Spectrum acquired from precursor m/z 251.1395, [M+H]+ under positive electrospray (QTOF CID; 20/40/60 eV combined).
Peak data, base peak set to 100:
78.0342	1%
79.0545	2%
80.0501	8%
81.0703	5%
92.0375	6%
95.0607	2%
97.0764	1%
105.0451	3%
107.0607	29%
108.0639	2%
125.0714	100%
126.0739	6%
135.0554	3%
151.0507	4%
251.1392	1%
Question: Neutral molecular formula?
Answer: C13H18N2O3
Question: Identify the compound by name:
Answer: 2-cyclobutyl-2-hydroxy-N-(2-hydroxy-6-methylpyridin-3-yl)propanamide
Question: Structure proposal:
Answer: Cc1ccc(NC(=O)C(C)(O)C2CCC2)c(O)n1
